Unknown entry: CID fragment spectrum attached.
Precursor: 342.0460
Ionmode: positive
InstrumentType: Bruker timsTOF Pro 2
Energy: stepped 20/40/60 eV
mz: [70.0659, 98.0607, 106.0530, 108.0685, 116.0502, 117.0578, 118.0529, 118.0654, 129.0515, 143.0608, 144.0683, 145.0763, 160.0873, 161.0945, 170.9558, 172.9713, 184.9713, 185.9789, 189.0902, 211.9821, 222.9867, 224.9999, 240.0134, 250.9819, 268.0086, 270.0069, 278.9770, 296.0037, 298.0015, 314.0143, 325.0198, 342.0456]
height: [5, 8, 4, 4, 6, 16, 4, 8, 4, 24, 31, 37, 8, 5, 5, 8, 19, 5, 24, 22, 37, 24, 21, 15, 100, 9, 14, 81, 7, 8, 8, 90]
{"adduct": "[M+H]+", "neutral_mass": "341.0375", "precursor_ion": "C13H17BrN3O3+", "fragments": "296.0037 C11H11BrN3O2+, 268.0086 C10H11BrN3O+, 240.0134 C9H11BrN3+, 222.9867 C9H8BrN2+, 211.9821 C7H7BrN3+, 145.0763 C9H9N2+, 144.0683 C9H8N2+, 143.0608 C9H7N2+", "neutral_losses": "C2H6O (ethanol) to 296.0037", "formula": "C13H16BrN3O3", "rdbe": "7", "groups": "ester; amide; pyridine; pyrrolidine; aryl bromide", "smiles": "CCOC(=O)c1nc(N2CCC(C(N)=O)C2)ccc1Br"}
